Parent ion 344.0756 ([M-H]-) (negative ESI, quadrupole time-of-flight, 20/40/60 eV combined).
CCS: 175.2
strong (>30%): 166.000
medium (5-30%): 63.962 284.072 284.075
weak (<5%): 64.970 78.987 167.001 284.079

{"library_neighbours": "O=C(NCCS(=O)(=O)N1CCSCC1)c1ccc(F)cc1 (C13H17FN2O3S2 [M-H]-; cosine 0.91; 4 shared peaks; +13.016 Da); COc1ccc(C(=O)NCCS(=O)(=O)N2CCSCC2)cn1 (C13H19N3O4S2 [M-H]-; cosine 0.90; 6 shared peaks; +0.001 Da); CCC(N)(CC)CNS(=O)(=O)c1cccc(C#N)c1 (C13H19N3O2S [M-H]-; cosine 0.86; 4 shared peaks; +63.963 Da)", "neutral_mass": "345.0817", "formula": "C13H19N3O4S2", "groups": "amide; methoxy; sulfonamide; thioether; pyridine", "smiles": "COc1ncccc1C(=O)NCCS(=O)(=O)N1CCSCC1"}
